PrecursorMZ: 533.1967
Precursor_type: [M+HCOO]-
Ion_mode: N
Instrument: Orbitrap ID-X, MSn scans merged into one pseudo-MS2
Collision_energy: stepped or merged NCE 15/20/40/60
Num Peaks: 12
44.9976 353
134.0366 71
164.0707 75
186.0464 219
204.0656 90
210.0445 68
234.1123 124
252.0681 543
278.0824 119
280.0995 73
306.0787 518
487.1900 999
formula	C26H25FN6O3
smiles	COc1ccc(C(C)NC(=O)CCc2nnc3c4cc(-c5ccc(F)cc5)nn4ccn23)cc1OC
